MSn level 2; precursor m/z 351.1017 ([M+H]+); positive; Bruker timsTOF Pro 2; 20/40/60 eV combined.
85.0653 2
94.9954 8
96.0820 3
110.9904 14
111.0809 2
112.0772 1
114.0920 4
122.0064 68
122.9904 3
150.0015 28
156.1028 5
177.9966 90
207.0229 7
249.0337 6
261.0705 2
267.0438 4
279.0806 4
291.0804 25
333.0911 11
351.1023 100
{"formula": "C16H18N2O5S", "precursor_ion": "C16H19N2O5S+", "fragments": "333.0911 C16H17N2O4S+, 291.0804 C14H15N2O3S+, 177.9966 C8H4NO2S+, 150.0015 C7H4NOS+, 122.0064 C6H4NS+", "groups": "carboxylic acid; amide; thiophene", "smiles": "O=C(O)CCN(CC1CCCO1)C(=O)c1ncoc1-c1cccs1", "name": "3-{N-[(oxolan-2-yl)methyl]-1-[5-(thiophen-2-yl)-1,3-oxazol-4-yl]formamido}propanoic acid"}
